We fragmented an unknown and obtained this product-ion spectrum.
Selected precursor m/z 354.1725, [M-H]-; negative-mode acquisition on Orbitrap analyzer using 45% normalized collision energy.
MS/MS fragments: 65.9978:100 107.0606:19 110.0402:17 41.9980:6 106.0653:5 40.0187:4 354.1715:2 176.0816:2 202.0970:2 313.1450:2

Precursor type [M-H]-; M(neutral) = 354.1725 + 1.0073 = 355.1798 Da.
Accurate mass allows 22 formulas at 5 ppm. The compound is C19H22FN5O (-3.0 ppm, 11 rings plus double bonds).
Interpretation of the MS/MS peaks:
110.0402 C6H5FN-, loss of C13H16N4O
107.0606 C6H7N2-, loss of C13H14FN3O
106.0653 C7H8N-, loss of C12H13FN4O
65.9978 C3NO-, loss of C16H21FN4
41.9980 CNO-, loss of C18H21FN4; cyanate
40.0187 C2H2N-, loss of C17H19FN4O
Matched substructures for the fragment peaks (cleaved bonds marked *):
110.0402 *N(*)c1ccccc1F
106.0653 *C(C#N)C1(*)CCCC1
65.9978 *C(=O)C(*)C#N
Output: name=7-[4-(2-fluorophenyl)-1-piperazinyl]-9-oxo-6,8-diazaspiro[4.5]dec-7-ene-10-carbonitrile; formula=C19H22FN5O; smiles=N#CC1C(=O)NC(N2CCN(c3ccccc3F)CC2)=NC12CCCC2
